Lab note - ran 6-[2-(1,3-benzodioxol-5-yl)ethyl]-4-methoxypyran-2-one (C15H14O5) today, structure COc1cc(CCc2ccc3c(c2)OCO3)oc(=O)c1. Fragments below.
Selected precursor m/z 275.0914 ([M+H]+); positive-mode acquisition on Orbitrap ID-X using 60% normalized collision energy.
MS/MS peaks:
77.0384 (6, C6H5+), 79.0540 (15, C6H7+), 95.0489 (9, C6H7O+), 105.0333 (9, C7H5O+), 135.0439 (100, C8H7O2+)
